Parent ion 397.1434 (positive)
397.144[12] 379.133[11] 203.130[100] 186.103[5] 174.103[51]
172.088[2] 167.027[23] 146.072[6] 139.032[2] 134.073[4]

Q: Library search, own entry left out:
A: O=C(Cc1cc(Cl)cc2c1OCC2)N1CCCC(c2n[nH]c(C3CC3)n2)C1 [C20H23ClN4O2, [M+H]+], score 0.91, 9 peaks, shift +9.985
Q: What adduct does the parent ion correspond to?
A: [M+H]+
Q: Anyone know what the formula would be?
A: C21H21ClN4O2
Q: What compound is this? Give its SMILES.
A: O=C(Cc1cc(Cl)cc2c1OCC2)N1CCCC(c2nnc3ccccn23)C1
Q: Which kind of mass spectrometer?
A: Bruker timsTOF Pro 2
Q: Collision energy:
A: 40 eV
Q: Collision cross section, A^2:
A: 179.2
